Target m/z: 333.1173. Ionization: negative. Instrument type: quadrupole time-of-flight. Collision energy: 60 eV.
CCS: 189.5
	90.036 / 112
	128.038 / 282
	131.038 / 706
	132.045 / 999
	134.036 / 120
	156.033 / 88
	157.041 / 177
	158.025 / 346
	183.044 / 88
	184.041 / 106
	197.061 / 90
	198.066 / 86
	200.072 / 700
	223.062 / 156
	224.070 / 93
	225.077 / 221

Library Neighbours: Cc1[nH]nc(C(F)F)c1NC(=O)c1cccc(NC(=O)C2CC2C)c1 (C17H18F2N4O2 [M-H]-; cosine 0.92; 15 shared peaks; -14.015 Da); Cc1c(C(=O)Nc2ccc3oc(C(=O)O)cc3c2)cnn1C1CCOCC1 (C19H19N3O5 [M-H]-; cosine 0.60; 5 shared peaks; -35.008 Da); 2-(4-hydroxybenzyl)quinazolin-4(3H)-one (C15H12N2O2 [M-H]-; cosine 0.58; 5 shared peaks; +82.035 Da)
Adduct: [M-H]-
Neutral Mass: 334.1241
Formula: C16H16F2N4O2
Fragments: 225.077 C12H9N4O-, 223.062 C12H7N4O-, 184.041 C11H6NO2-, 158.025 C9H4NO2-, 157.041 C9H5N2O-, 134.036 C6H4N3O-, 132.045 C8H6NO-, 128.038 C8H4N2-
Groups: amide, benzene ring, pyrazole
Name: 3-cyclopropaneamido-N-[3-(difluoromethyl)-5-methyl-1H-pyrazol-4-yl]benzamide
Smiles: Cc1[nH]nc(C(F)F)c1NC(=O)c1cccc(NC(=O)C2CC2)c1
